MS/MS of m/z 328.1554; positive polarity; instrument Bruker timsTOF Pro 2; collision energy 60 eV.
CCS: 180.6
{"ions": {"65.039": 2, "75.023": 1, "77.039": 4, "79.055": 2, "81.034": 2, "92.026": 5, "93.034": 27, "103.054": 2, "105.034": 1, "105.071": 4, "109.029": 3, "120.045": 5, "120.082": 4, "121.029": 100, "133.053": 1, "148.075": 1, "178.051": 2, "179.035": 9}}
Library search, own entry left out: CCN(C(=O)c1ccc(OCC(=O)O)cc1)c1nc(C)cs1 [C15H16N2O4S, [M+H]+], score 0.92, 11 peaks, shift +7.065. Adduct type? [M+H]+. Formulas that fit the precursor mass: C19H21NO4 (+3.3 ppm), C13H22N5O3P (+6.4 ppm), C19H22ClN3 (-6.4 ppm), C12H26FN3O2S2 (+9.4 ppm); 39 CHNOPSFCl formulas within 10 ppm. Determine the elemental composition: C19H21NO4. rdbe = 10. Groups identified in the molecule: carboxylic acid, amide, benzene ring. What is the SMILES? Cc1cc(C)cc(N(CC)C(=O)c2ccc(OCC(=O)O)cc2)c1. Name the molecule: 2-{4-[(3,5-dimethylphenyl)(ethyl)carbamoyl]phenoxy}acetic acid.
